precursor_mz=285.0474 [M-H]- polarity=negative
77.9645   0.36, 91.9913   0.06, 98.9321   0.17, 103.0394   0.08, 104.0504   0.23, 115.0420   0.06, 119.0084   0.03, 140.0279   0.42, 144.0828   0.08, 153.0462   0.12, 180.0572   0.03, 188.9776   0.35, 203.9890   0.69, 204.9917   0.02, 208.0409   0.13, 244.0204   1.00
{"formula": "C12H15ClN2O2S", "fragments": "244.0204 C10H11ClNO2S-, 203.9890 C7H7ClNO2S-, 188.9776 C7H6ClO2S-, 77.9645 NO2S-", "groups": "nitrile, sulfonamide, benzene ring, aryl chloride", "smiles": "CCC(CC#N)NS(=O)(=O)c1cc(C)ccc1Cl", "name": "2-chloro-N-(1-cyanobutan-2-yl)-5-methylbenzene-1-sulfonamide", "instrument": "Bruker timsTOF Pro 2", "collision_energy": "40 eV", "ccs": "160.0"}
